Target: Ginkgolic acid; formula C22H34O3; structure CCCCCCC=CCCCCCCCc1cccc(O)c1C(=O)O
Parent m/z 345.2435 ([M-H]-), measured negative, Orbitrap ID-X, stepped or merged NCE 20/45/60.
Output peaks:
**big peaks** 301.2524,345.2418
**mid-size peaks** 106.0419,119.0497,133.0654
**small peaks** 92.0262,121.0290
